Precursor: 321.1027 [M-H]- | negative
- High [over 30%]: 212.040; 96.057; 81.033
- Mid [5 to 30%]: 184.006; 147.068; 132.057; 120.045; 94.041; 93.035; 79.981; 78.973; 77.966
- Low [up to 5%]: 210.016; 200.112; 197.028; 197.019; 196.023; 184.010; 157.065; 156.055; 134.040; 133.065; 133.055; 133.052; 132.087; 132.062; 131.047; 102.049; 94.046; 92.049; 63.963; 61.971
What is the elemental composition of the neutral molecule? C14H18N4O3S
Proposed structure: CC1Cc2cc(S(=O)(=O)NCCc3ncnn3C)ccc2O1
MS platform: Bruker timsTOF Pro 2
Energy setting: 60 eV
Collision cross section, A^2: 177.4
